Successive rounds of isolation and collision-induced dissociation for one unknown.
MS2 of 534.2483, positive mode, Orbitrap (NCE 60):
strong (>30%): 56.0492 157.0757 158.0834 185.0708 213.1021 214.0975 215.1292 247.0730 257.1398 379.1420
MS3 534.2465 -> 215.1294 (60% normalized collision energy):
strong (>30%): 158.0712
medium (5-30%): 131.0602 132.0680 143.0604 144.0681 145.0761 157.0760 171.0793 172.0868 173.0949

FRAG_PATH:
C30H31F3N5O+ -(C18H16F3NO)-> C12H15N4+
Adduct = [M+H]+
Formula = C30H30F3N5O
Name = ILK-IN-2
Smiles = CNC(=O)CCc1cc(-c2ccc(-c3ccc(C(F)(F)F)cc3)cc2)nn1-c1ccc(N2CCNCC2)cc1
